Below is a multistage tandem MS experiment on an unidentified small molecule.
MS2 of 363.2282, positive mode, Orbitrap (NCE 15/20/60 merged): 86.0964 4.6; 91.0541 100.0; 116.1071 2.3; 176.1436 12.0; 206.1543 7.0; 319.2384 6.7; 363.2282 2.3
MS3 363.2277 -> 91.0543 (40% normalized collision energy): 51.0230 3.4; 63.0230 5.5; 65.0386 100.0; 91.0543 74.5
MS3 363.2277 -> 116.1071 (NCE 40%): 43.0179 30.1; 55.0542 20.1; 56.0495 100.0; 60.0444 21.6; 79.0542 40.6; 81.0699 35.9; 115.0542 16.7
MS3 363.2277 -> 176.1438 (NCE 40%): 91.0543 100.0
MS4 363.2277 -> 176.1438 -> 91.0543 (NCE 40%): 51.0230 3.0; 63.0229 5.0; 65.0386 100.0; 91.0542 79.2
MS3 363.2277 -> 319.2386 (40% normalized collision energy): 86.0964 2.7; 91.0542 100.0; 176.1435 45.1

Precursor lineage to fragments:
C20H31N2O4+ -(C13H24N2O4)-> C7H7+
C20H31N2O4+ -(C14H17NO3)-> C6H14NO+
C20H31N2O4+ -(C8H13NO4)-> C12H18N+ -(C5H11N)-> C7H7+
C20H31N2O4+ -(CO2)-> C19H31N2O2+
{"adduct": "[M+H]+", "formula": "C20H30N2O4", "name": "Z-Ile-Leu-aldehyde", "smiles": "CCC(C)C(NC(=O)OCc1ccccc1)C(=O)NC(C=O)CC(C)C"}
